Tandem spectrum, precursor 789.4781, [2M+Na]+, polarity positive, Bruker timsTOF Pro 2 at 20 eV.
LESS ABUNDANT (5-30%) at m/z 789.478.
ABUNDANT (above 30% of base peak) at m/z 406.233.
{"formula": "C20H29N7O"}
